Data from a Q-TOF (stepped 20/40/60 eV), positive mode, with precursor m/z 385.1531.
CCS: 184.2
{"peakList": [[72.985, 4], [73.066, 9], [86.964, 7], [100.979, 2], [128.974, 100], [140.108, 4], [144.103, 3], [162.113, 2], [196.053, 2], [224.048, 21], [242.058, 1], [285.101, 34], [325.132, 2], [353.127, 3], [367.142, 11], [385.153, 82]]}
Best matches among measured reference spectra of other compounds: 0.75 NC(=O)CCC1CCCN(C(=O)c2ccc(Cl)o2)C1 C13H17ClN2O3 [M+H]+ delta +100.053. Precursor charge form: [M+H]+. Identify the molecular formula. C18H25ClN2O5. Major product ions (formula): 367.142 C18H24ClN2O4+, 285.101 C13H18ClN2O3+, 224.048 C11H11ClNO2+, 128.974 C5H2ClO2+, 73.066 C4H9O+. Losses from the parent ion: H2O (water) to 367.142. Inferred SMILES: CCC(OC)C(=O)N1CCOC2(CCN(C(=O)c3ccoc3Cl)CC2)C1. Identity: 1-[9-(2-chlorofuran-3-carbonyl)-1-oxa-4,9-diazaspiro[5.5]undecan-4-yl]-2-methoxybutan-1-one.
